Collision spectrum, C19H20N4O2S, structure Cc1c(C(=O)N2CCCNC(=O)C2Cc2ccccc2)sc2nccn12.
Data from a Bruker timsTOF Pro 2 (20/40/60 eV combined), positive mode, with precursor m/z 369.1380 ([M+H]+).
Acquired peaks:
strong (>30%): 165.012 369.139
medium (5-30%): 93.045 137.017 138.025 139.032 152.041 208.054 222.070 341.143
weak (<5%): 94.053 105.070 134.097 151.087 164.028 236.085
Ion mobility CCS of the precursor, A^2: 183.7
